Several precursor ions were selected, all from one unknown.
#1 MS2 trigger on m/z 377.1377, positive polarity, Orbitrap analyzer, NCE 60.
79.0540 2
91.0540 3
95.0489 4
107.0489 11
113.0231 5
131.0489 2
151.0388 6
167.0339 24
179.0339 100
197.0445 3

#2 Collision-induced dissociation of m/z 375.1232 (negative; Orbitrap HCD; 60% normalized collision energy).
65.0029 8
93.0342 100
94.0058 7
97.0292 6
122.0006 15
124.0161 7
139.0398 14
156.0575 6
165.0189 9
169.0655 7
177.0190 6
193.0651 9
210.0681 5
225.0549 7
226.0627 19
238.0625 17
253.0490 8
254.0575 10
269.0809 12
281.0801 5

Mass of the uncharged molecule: 376.1304 from 377.1377 as [M+H]+, 376.1305 from 375.1232 as [M-H]-.
Question: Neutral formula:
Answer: C23H20O5
Question: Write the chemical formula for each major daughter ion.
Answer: from the [M+H]+ precursor, 179.0339 C9H7O4+, 167.0339 C8H7O4+, 151.0388 C8H7O3+, 107.0489 C7H7O+, 95.0489 C6H7O+
Question: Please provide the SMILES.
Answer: COc1cc(O)c(Cc2ccccc2O)c(O)c1C(=O)C=Cc1ccccc1
